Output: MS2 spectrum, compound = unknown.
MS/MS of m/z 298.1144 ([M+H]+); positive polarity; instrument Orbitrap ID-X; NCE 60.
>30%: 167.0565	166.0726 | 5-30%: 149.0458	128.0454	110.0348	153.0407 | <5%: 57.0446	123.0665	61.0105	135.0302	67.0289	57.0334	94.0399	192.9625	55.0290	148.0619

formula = C11H15N5O5
groups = alcohol, aniline nitrogen, imidazole, pyrimidine
smiles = OC1C(O)C(CO)OC1n1cnc2c(=O)nc(NC)[nH]c21
name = N2-methyl-guanosine
